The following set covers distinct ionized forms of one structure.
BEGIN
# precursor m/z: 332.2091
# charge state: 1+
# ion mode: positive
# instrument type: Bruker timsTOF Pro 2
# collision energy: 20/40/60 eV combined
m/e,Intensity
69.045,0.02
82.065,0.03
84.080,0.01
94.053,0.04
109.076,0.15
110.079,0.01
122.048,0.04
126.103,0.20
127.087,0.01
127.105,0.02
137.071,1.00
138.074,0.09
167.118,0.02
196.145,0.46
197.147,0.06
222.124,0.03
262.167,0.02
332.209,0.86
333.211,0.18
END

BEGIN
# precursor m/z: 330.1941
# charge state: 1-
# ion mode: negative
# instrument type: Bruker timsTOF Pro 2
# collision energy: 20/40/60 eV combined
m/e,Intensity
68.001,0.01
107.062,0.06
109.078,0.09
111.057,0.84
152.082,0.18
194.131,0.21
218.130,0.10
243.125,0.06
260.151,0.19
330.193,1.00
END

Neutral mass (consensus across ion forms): 331.2018 from 332.2091 as [M+H]+, 331.2014 from 330.1941 as [M-H]-
Formula	C17H25N5O2
Fragments	from the [M+H]+ precursor, 196.145 C10H18N3O+, 137.071 C7H9N2O+, 126.103 C6H12N3+, 109.076 C6H9N2+, 94.053 C5H6N2+
Smiles	c1(C2CCCN(C(=O)c3c[nH]c(C(C)C)n3)C2)noc(C(C)C)n1
